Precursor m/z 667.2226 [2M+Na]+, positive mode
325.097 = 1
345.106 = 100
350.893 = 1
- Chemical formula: C13H20F2N2O3S
- Which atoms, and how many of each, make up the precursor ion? C26H40F4N4NaO6S2+
- Instrument: Bruker timsTOF Pro 2
- CE: 60 eV
- Collision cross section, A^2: 240.4
